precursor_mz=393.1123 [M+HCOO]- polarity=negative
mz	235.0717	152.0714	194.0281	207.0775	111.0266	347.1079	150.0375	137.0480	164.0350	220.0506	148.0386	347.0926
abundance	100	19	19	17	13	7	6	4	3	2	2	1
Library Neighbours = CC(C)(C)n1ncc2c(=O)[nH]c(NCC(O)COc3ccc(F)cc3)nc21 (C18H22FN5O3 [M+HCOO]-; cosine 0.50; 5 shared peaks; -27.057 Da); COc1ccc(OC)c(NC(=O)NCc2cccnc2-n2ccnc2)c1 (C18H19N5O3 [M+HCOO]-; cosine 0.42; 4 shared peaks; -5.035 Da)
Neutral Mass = 348.1144
Candidate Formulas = C17H20N2O4S (-0.8 ppm), C9H16F4N6O4 (-8.1 ppm), C12H26ClFN2O2S2 (+9.4 ppm), C17H21ClN4S (-9.9 ppm); 93 CHNOPSFCl formulas within 10 ppm
Formula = C17H20N2O4S
Precursor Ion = C18H21N2O6S-
Smiles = COc1cc(NC(=O)CNC(=O)c2cc(C)c(C)s2)cc(OC)c1
Instrument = Bruker timsTOF Pro 2
Collision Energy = 40 eV
Ccs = 198.4
